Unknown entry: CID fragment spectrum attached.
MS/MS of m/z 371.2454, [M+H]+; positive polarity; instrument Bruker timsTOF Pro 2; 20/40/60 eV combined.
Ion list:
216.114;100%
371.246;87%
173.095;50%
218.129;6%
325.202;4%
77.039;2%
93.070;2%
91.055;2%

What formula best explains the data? C21H30N4O2
Assigned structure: CCOC1CC2(CCN(C(=O)c3cnc4c(c3)c(C(C)(C)C)nn4C)C2)C1
